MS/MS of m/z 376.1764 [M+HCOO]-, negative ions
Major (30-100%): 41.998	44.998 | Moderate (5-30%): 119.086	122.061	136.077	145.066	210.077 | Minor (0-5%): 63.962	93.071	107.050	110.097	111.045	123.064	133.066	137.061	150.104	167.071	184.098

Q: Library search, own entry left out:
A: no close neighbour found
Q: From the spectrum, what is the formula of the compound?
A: C19H25NO4
Q: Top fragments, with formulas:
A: 119.086 C9H11-, 44.998 CHO2-, 41.998 CNO-
Q: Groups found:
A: carboxylic acid, amide, benzene ring
Q: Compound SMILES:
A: C1C(C(=O)O)CC12CC(NC(=O)Cc1ccccc1CC)CCO2
Q: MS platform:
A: Orbitrap ID-X
Q: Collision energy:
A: NCE 60
